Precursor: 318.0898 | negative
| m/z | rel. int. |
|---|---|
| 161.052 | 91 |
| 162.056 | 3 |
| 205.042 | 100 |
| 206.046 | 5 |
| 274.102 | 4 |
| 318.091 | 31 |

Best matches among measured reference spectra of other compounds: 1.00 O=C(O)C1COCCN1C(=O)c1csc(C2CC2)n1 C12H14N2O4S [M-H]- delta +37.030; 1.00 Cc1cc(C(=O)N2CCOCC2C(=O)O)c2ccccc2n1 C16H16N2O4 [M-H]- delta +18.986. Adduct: [M-H]-. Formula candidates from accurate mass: C15H14FN3O4 (+0.8 ppm), C13H16F3N3OS (+1.4 ppm), C14H17F3NO2P (+6.8 ppm), C10H20F2NO6P (-8.0 ppm); 62 CHNOPSFCl formulas within 10 ppm. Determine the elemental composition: C15H14FN3O4. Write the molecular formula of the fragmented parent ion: C15H13FN3O4-. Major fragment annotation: 274.102 C14H13FN3O2-; 161.052 C9H6FN2-. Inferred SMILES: c1cc(-n2ccc(C(=O)N3CCOCC3C(=O)O)n2)ccc1F. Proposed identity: 4-[1-(4-fluorophenyl)-1H-pyrazole-3-carbonyl]morpholine-3-carboxylic acid. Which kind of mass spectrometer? Bruker timsTOF Pro 2. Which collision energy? 20 eV. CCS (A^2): 181.7.
